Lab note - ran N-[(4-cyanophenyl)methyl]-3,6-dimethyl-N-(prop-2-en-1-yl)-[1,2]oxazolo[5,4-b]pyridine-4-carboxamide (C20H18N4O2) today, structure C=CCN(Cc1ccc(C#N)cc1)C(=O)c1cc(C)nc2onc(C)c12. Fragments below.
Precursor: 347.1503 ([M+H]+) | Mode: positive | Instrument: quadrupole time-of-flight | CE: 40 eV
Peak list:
big peaks	116.0500 [C8H6N+]
mid-size peaks	89.0391 [C7H5+], 161.0351 [C8H5N2O2+], 177.0667 [C9H9N2O2+], 216.0773 [C11H10N3O2+], 230.0933 [C12H12N3O2+]
small peaks	133.0402 [C7H5N2O+], 134.0477 [C7H6N2O+], 135.0560 [C7H7N2O+], 148.0636 [C8H8N2O+], 180.0813, 188.0824 [C10H10N3O+], 192.0775 [C9H10N3O2+], 202.0981 [C11H12N3O+]
